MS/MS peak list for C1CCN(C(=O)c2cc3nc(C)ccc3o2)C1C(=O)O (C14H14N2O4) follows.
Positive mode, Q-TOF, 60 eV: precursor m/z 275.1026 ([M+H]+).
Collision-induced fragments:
134.0608(100) "C8H8NO+"
77.0389(62)
106.0659(59) "C7H8N+"
79.0545(43)
104.0500(31) "C7H6N+"
133.0528(14) "C8H7NO+"
105.0576(12) "C7H7N+"
118.0291(12) "C7H4NO+"
Ion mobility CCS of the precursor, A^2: 163.9
